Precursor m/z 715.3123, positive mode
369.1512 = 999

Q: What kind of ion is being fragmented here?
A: [2M+Na]+
Q: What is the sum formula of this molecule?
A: C15H21F3N4O2
Q: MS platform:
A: Bruker timsTOF Pro 2
Q: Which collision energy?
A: 40 eV
Q: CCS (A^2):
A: 249.6
